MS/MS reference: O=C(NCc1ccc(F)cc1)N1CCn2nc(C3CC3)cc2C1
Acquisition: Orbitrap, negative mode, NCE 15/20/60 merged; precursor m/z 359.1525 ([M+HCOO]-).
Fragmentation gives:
44.998:999 313.147:893[C17H18FN4O-] 162.103:178[C9H12N3-] 107.061:112[C6H7N2-] 160.087:37[C9H10N3-] 120.069:36[C7H8N2-] 150.035:35 120.025:20
